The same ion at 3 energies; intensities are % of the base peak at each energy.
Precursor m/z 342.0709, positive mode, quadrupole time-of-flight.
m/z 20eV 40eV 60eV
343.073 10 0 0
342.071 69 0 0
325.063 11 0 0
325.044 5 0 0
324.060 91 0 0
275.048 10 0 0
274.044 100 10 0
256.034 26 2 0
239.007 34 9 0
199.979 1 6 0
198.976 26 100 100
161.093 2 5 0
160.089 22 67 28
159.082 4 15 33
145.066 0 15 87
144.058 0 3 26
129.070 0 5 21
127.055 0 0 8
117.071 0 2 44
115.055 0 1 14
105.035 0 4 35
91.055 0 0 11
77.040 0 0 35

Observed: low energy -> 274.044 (C11H17BrNO2+) base peak; high energy -> 198.976 (C8H8BrO+) base peak.
Adduct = [M+H]+
Fragments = 324.060 C15H19BrNO2+; 274.044 C11H17BrNO2+; 256.034 C11H15BrNO+; 239.007 C11H12BrO+; 198.976 C8H8BrO+; 160.089 C11H12O+; 159.082 C11H11O+; 145.066 C10H9O+
Formula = C15H20BrNO3
Smiles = COc1ccc(CC(CO)CNC(=O)C2CC2)cc1Br
